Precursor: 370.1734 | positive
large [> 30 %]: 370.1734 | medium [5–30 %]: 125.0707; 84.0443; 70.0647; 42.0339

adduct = [M+Na]+
candidate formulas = C18H25N3O4 (-0.9 ppm), C11H22FN9O3 (+3.5 ppm), C15H26FN3O5 (-4.2 ppm); 20 CHNOPSFCl formulas within 5 ppm
formula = C18H25N3O4
smiles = CN(C)C(=O)N1CCC(CNC(=O)c2cccc3c2OCCO3)CC1
instrument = Orbitrap ID-X, MSn scans merged into one pseudo-MS2
collision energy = NCE 20/40/45/60 merged
